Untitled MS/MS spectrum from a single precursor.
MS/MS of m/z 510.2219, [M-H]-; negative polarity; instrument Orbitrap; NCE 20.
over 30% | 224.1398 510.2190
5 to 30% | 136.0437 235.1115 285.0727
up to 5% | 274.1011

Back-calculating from [M-H]-, 510.2219 + 1.0073 yields a neutral mass of 511.2292 Da.
Formula: C23H37N5O4S2, +0.9 ppm, RDBE 8 (one of 132 candidates at 5 ppm).
Product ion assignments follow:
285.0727 C12H17N2O2S2-, loss of C11H19N3O2
224.1398 C11H18N3O2-, loss of C12H18N2O2S2
136.0437 C4H10NO2S-, loss of C19H26N4O2S
Proposed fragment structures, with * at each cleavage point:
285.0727 *SC(*)(CNS(=O)(=O)CCNCC)c1ccccc1
224.1398 *C(=NN(*)C(=O)C(C)(C)C)NC(=O)C(C)(C)C
136.0437 *S(=O)(=O)CCNCC
On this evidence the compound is Litronesib (C23H37N5O4S2), SMILES CCNCCS(=O)(=O)NCC1(c2ccccc2)SC(NC(=O)C(C)(C)C)=NN1C(=O)C(C)(C)C.
Predicted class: Benzene and substituted derivatives
